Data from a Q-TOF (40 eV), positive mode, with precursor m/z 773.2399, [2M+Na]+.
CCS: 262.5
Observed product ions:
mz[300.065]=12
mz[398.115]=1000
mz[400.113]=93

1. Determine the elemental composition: C18H21N3O4S
